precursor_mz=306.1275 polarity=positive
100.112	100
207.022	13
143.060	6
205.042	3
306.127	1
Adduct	[M+H]+
Candidate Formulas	C13H13F2N7 (+0.6 ppm), C15H19N3O2S (+1.4 ppm), C13H21FNO4P (+3.3 ppm), C12H23ClF3NS (+3.4 ppm), C12H17F6NO (-4.0 ppm); 21 CHNOPSFCl formulas within 5 ppm
Formula	C15H19N3O2S
Fragments	207.022 C9H7N2O2S+; 143.060 C9H7N2+; 100.112 C6H14N+
Rdbe	8
Smiles	CC1CCN(S(=O)(=O)Nc2cccc3cccnc23)CC1
Instrument	Orbitrap ID-X
Collision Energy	20% (normalized)
